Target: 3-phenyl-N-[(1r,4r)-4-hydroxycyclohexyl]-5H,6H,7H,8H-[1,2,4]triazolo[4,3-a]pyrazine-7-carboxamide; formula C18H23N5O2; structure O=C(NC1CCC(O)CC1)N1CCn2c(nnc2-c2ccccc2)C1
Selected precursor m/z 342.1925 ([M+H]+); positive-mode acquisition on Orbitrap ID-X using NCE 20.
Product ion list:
strong (>30%): 342.193
medium (5-30%): 201.114
weak (<5%): 244.120
